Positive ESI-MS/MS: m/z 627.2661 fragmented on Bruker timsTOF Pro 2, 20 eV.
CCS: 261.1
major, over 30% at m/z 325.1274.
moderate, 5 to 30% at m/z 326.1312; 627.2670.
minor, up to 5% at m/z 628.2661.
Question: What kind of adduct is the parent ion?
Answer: [2M+Na]+
Question: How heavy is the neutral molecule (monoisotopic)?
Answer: 302.1379
Question: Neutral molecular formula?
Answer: C15H18N4O3
Question: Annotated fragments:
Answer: 325.1274 C15H18N4NaO3+
